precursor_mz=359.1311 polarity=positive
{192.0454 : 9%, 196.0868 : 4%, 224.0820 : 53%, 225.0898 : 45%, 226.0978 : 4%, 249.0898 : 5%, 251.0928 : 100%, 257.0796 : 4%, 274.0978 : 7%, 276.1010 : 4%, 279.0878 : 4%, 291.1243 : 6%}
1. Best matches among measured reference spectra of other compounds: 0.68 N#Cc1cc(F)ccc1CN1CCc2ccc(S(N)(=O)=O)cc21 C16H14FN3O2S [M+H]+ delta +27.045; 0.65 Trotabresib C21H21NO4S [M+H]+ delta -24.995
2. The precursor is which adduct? [M+H]+
3. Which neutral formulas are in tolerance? C23H19ClN2 (+0.4 ppm), C18H16F2N4O2 (-0.9 ppm), C11H22N2O11 (+4.1 ppm), C11H21F3N6S2 (+4.8 ppm), C7H19ClF4N8O2 (-4.9 ppm); 48 CHNOPSFCl formulas within 5 ppm
4. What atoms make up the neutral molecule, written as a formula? C18H16F2N4O2
5. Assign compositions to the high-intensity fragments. 291.1243 C17H15N4O+; 279.0878 C15H11N4O2+; 251.0928 C14H11N4O+; 226.0978 C13H12N3O+; 224.0820 C13H10N3O+
6. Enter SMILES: Cn1c(=O)[nH]c2ncc(-c3cccc(C(=O)NC4(C(F)F)CC4)c3)cc21
7. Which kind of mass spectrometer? Orbitrap ID-X
8. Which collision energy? NCE 60
